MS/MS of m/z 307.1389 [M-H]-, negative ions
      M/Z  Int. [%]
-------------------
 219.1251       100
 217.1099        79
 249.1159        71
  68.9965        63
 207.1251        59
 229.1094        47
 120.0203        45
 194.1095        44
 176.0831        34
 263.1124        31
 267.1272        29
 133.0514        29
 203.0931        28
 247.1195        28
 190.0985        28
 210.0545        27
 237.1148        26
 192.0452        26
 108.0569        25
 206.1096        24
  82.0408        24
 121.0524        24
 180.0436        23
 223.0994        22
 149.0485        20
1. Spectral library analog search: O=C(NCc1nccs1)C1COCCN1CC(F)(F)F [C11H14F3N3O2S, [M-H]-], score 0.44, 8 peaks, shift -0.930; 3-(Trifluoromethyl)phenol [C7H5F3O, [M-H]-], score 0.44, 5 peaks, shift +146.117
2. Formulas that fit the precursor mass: C12H19F3N4O2 (+0.5 ppm), C9H21ClN8O2 (-4.6 ppm), C17H24O3S (+5.1 ppm), C14H20N4O4 (-7.4 ppm), C11H25N4O2PS (+8.4 ppm); 27 CHNOPSFCl formulas within 10 ppm
3. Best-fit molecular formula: C12H19F3N4O2
4. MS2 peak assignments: 249.1159 C12H14FN4O-, 219.1251 C11H15N4O-, 207.1251 C10H15N4O-, 120.0203 C5H2N3O-, 68.9965 CF3-
5. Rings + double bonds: 4
6. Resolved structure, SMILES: CC(C)(C)C(NC(=O)c1cnn(CCO)c1N)C(F)(F)F
7. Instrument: Bruker timsTOF Pro 2
8. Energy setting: 40 eV
9. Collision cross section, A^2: 167.2
